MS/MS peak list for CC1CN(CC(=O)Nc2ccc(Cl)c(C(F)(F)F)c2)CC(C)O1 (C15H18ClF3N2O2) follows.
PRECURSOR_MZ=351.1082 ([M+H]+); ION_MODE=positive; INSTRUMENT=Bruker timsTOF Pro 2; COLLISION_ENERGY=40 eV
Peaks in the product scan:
70.0653 146
84.0813 29
86.0603 38
98.0967 22
110.0966 135
128.1075 999
236.0452 23
Ion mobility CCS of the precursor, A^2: 184.3
